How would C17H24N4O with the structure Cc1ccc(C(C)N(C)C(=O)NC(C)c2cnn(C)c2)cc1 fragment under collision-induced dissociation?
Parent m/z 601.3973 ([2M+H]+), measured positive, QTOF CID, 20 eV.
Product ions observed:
Dominant (> 30 %): m/z 219.1495 [C13H19N2O+] 301.2025 [C17H25N4O+]
Intermediate (5–30 %): m/z 119.0858 [C9H11+] 162.1286
Collision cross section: 253.2
